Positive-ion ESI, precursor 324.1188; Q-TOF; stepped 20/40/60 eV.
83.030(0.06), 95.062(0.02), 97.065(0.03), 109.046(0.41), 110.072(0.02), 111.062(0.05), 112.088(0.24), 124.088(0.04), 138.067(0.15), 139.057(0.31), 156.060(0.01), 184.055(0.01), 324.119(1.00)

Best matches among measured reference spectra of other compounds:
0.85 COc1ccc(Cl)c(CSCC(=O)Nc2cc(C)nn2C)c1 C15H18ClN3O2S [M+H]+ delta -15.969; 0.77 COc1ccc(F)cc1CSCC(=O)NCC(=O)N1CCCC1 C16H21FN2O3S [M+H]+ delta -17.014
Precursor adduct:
[M+H]+
So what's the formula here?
C15H18FN3O2S
Structurally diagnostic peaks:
109.046 = fluorobenzyl
Putative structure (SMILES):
COc1ccc(F)cc1CSCC(=O)Nc1cc(C)nn1C
What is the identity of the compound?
N-(1,3-dimethyl-1H-pyrazol-5-yl)-2-{[(5-fluoro-2-methoxyphenyl)methyl]sulfanyl}acetamide
